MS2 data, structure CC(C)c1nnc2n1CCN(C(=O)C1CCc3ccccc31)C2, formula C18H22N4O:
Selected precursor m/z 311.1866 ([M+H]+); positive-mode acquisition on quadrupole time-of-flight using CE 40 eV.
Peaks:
pic 117.071 intensité 100.0
pic 167.130 intensité 27.6
pic 124.088 intensité 20.9
pic 115.055 intensité 10.2
pic 311.187 intensité 6.4
pic 91.055 intensité 3.8
CCS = 172.9
